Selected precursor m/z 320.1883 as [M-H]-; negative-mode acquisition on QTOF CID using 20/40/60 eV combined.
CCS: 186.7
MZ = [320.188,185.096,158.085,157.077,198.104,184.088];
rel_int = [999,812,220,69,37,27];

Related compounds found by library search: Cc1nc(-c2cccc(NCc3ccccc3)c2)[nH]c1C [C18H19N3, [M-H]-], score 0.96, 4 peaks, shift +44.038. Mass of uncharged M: 321.1953. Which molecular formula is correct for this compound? C19H23N5. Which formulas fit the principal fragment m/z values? 185.096 C11H11N3-, 158.085 C10H10N2-, 157.077 C10H9N2-. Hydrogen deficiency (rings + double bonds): 11. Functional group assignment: aniline nitrogen, benzene ring, imidazole, pyrazole. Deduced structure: Cc1nc(-c2cccc(NCc3cn(C)nc3C3CC3)c2)[nH]c1C.
